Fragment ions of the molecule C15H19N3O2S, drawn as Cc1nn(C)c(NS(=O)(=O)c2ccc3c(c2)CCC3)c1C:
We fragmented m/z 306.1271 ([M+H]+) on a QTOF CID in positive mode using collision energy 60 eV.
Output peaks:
strong (>30%): 124.087
medium (5-30%): 83.060 97.076 107.061
weak (<5%): 80.049 95.061 110.072
Collision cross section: 171.3
